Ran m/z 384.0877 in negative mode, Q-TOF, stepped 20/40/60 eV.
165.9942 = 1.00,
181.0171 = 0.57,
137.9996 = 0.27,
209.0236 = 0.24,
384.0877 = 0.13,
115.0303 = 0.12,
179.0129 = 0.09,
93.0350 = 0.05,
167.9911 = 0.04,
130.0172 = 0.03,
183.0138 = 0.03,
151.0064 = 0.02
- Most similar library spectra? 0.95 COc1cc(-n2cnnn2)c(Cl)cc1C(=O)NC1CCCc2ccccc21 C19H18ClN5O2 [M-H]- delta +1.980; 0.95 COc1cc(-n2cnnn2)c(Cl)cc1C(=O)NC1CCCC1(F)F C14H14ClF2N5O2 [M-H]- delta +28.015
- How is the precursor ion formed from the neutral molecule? [M-H]-
- what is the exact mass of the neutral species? 385.0942
- Deduce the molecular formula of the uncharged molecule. C18H16ClN5O3
- What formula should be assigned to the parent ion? C18H15ClN5O3-
- 2D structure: COc1cc(-n2cnnn2)c(Cl)cc1C(=O)NC1CCOc2ccccc21
